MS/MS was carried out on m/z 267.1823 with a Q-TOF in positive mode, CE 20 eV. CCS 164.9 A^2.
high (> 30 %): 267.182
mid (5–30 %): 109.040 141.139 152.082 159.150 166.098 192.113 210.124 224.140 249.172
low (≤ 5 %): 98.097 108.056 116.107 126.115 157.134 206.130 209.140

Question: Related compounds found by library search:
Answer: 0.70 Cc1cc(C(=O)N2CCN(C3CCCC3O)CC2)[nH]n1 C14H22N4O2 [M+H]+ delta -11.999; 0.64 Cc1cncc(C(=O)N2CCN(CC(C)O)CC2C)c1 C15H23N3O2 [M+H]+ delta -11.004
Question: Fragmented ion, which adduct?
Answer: [M+H]+
Question: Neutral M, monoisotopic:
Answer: 266.1743
Question: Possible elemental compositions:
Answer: C13H22N4O2 (+2.8 ppm), C12H26O6 (+7.8 ppm), C10H26N4O2S (-9.9 ppm); 7 CHNOPSFCl formulas within 10 ppm
Question: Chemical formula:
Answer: C13H22N4O2
Question: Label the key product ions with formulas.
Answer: 224.140 C11H18N3O2+; 210.124 C10H16N3O2+; 152.082 C7H10N3O+
Question: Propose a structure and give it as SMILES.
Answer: Cc1cc(C(=O)N2CCN(CC(C)O)CC2C)[nH]n1
